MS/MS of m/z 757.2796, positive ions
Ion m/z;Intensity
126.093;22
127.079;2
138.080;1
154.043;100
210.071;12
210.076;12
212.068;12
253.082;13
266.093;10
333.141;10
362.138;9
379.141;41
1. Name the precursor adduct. [2M+H]+
2. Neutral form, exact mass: 378.1346
3. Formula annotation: C19H23ClN2O4
4. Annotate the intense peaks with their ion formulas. 379.141 C19H24ClN2O4+; 210.076 C10H12NO4+; 154.043 C8H9ClN+; 126.093 C7H12NO+
5. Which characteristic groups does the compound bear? carboxylic acid; amide; lactam; benzene ring; aryl chloride
6. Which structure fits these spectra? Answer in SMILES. c1ccc(C2C(C(=O)NC3CCC(C(=O)O)CC3)CC(=O)N2C)cc1Cl
7. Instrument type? Bruker timsTOF Pro 2
8. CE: 60 eV
9. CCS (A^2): 277.5
